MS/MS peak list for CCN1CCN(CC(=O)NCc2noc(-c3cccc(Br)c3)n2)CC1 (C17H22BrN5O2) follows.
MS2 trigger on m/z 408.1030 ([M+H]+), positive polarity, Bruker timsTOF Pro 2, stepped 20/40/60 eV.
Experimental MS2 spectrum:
30-100%: [408.104 [C17H23BrN5O2+] 127.123 [C7H15N2+] 84.082 [C5H10N+]]
5-30%: [70.066 [C4H8N+] 98.085 [C5H10N2+] 112.100 [C6H12N2+]]
Ion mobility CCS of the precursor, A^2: 192.6
